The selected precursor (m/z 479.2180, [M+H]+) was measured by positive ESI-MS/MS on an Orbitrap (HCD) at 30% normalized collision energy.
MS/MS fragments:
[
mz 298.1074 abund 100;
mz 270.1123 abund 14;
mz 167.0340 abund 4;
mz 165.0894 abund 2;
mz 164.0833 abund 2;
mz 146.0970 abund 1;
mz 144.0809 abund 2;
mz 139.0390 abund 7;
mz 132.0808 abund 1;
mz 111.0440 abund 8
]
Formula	C27H30N2O6
Fragments	298.1074 C17H16NO4+, 270.1123 C16H16NO3+, 167.0340 C8H7O4+, 139.0390 C7H7O3+, 111.0440 C6H7O2+
Smiles	COc1ccc(CCNC(=O)COc2coc(CN3c4ccccc4CC3C)cc2=O)cc1OC
